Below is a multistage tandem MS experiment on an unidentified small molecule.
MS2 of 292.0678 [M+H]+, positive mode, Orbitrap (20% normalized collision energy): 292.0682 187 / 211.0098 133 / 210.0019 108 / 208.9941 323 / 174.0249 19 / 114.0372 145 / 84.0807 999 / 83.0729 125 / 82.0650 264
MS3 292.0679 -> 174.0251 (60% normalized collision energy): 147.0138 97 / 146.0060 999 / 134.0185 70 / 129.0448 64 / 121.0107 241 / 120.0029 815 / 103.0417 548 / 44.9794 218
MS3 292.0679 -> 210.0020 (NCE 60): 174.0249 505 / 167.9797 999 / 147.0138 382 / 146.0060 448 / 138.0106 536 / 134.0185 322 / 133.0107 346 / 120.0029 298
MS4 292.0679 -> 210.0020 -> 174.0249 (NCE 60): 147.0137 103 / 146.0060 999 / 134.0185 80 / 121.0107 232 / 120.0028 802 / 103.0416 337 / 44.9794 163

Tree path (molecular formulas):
C14H15ClN3S+ -(C5H9ClN)-> C9H6N2S+
C14H15ClN3S+ -(C5H8N)-> C9H7ClN2S+ -(ClH)-> C9H6N2S+
Provide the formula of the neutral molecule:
C14H14ClN3S
Elucidated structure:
n1c(-c2ccc(Cl)cc2)csc1NN=C1CCCC1
Title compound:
CPTH2
